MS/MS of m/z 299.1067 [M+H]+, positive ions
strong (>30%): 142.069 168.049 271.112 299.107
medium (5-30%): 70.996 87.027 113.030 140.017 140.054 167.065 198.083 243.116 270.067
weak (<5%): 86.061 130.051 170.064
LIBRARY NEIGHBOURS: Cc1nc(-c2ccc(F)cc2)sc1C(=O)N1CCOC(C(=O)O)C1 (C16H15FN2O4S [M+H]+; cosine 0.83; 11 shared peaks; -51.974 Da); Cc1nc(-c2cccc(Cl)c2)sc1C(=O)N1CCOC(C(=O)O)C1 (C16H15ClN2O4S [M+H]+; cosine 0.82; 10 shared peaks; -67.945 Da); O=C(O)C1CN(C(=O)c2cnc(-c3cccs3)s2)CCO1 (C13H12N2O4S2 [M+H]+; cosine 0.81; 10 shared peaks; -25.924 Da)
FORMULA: C13H18N2O4S
FRAGMENTS: 271.112 C12H19N2O3S+, 198.083 C9H14N2OS+, 168.049 C8H10NOS+, 167.065 C8H11N2S+, 142.069 C7H12NS+, 140.054 C7H10NS+, 140.017 C6H6NOS+, 113.030 C5H7NS+
SMILES: CCCc1nc(C)c(C(=O)N2CCOC(C(=O)O)C2)s1
NAME: 4-(4-methyl-2-propyl-1,3-thiazole-5-carbonyl)morpholine-2-carboxylic acid
INSTRUMENT: Bruker timsTOF Pro 2
COLLISION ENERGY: 40 eV
CCS: 167.1
